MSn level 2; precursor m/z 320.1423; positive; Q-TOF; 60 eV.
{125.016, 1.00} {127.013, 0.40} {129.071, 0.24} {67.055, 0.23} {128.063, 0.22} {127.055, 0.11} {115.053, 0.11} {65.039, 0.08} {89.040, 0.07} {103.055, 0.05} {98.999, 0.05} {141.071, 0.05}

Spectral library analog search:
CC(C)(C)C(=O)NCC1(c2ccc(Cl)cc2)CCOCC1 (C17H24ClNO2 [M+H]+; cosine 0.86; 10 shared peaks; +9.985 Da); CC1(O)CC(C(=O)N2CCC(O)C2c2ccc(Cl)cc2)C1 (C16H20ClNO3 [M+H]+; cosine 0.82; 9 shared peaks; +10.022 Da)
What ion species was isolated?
[M+H-NH3]+
Provide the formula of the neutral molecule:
C18H25ClN2O2
Best-matching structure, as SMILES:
NC1CCC(C(=O)NCC2(c3ccccc3Cl)CCOCC2)C1
